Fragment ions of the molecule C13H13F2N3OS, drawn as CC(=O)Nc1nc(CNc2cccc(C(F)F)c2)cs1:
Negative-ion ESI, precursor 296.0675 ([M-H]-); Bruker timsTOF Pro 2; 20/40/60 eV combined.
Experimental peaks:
    83.025 [0.14]
    102.035 [0.35] [C7H4N-]
    111.002 [0.02] [C4H3N2S-]
    122.041 [0.11] [C7H5FN-]
    141.013 [0.04] [C5H5N2OS-]
    142.047 [0.31] [C7H6F2N-]
    154.021 [0.02]
    220.069 [0.09]
    254.056 [0.04] [C11H10F2N3S-]
    262.079 [0.03]
    296.067 [1.00] [C13H12F2N3OS-]
CCS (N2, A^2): 172.0
